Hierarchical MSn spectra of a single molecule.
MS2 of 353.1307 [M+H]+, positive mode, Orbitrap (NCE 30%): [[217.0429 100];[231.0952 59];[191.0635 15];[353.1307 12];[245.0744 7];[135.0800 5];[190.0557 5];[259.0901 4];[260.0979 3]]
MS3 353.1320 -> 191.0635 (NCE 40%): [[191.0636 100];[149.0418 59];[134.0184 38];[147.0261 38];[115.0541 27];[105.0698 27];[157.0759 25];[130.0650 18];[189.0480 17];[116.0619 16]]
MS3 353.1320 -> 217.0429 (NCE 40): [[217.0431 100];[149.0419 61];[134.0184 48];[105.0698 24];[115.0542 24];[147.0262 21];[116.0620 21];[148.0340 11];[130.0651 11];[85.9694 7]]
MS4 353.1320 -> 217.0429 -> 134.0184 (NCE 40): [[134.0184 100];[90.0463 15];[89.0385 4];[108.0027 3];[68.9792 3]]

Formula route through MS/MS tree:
C20H21N2O2S+ -(C10H10O2)-> C10H11N2S+
C20H21N2O2S+ -(C9H12O)-> C11H9N2OS+
FORMULA	C20H20N2O2S
SMILES	c1ccccc1-c1nc(NC(=O)C(CC)Oc2ccccc2)sc1C
